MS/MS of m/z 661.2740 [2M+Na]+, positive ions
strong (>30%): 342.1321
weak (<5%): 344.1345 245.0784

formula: C17H21NO5
fragments: 342.1321 C17H21NNaO5+
smiles: O=C(O)C1CCCN1C(=O)c1ccc(OCC2CCCO2)cc1
instrument: Bruker timsTOF Pro 2
collision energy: 40 eV
ccs: 253.2
